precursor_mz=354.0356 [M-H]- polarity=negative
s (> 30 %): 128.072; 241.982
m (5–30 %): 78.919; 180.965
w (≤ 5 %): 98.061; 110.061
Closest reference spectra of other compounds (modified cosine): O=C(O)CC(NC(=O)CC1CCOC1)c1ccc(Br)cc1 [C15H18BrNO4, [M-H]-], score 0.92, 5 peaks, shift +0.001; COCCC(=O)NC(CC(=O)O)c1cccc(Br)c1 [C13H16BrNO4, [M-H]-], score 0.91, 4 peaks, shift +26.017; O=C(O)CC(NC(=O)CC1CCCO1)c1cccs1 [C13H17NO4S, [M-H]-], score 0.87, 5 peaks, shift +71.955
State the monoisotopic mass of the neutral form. 355.0419
Q: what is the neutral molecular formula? C15H18BrNO4
Does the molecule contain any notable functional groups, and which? carboxylic acid; amide; benzene ring; aryl bromide
Assigned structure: O=C(O)CC(NC(=O)CC1CCCO1)c1ccc(Br)cc1
Instrument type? Bruker timsTOF Pro 2
Which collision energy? 40 eV
CCS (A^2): 180.0
